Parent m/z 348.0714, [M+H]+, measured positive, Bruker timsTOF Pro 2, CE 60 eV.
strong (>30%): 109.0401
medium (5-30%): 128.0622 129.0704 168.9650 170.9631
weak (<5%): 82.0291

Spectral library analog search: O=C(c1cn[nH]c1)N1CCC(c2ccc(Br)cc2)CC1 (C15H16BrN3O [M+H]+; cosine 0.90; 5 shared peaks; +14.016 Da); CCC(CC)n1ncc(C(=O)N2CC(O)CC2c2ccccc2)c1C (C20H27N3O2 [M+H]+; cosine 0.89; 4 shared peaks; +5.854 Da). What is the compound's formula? C16H18BrN3O. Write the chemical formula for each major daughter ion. 168.9650 C7H6Br+; 129.0704 C10H9+; 128.0622 C10H8+; 109.0401 C5H5N2O+; 82.0291 C4H4NO+. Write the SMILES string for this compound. C1CC(c2ccccc2Br)CCN1C(=O)c1cnn(C)c1. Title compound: 4-(2-bromophenyl)-1-(1-methyl-1H-pyrazole-4-carbonyl)piperidine.
